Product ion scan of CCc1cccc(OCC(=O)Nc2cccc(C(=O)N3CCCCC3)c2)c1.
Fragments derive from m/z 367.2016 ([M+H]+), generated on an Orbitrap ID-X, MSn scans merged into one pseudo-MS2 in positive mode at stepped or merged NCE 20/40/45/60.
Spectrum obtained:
51.023:9[C4H3+] 69.070:7[C5H9+] 77.038:14[C6H5+] 79.054:9[C6H7+] 95.049:9[C6H7O+] 103.054:12[C8H7+] 104.049:17[C7H6N+] 105.057:11[C7H7N+] 105.070:7[C8H9+] 106.065:8[C7H8N+] 133.052:5[C8H7NO+] 133.065:16[C9H9O+] 134.060:9[C8H8NO+] 135.080:10[C9H11O+] 150.055:9[C8H8NO2+] 160.039:32[C9H6NO2+] 217.134:7[C13H17N2O+] 245.128:50[C14H17N2O2+] 282.112:23[C17H16NO3+] 367.201:100[C22H27N2O3+]
